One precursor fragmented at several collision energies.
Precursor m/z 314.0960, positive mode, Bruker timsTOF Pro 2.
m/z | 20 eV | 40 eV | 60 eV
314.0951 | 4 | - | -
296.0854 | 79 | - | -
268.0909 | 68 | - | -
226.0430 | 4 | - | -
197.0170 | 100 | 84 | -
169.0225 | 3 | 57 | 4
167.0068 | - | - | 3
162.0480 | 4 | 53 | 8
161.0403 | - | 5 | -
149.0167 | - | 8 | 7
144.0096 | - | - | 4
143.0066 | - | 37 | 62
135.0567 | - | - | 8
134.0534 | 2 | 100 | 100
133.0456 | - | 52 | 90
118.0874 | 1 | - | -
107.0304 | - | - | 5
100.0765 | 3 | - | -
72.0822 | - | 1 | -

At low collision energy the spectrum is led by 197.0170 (C10H7ClFO+); at high energy, 134.0534 (C9H7F+) takes over.
Name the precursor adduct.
[M+H]+
Based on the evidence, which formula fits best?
C15H17ClFNO3
Output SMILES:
CC(C)(CNC(=O)C1CC1c1c(F)cccc1Cl)C(=O)O
Record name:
3-{[2-(2-chloro-6-fluorophenyl)cyclopropyl]formamido}-2,2-dimethylpropanoic acid
